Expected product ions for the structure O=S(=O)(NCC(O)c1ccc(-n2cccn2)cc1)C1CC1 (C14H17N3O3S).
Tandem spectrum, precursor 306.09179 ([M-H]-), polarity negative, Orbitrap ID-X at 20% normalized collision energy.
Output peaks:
105.00101;0.04 "C3H5O2S-"
120.01179;0.35 "C3H6NO2S-"
162.02220;0.15 "C5H8NO3S-"
173.07114;0.06 "C10H9N2O-"
306.09084;1.00 "C14H16N3O3S-"
